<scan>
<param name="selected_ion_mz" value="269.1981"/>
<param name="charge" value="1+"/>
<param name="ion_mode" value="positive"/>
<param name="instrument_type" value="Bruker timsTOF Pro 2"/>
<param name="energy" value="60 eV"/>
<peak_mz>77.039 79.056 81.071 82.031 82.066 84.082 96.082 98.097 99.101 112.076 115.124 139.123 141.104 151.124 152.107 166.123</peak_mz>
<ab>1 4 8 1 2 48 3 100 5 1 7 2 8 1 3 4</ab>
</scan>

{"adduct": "[M+H]+", "neutral_mass": "268.1899", "diagnostic_ions": "84.082 = tetrahydropyridinium (piperidine type)", "formula": "C13H24N4O2", "smiles": "NC(=O)NCC1CCCCN1C(=O)C1CCCNC1"}
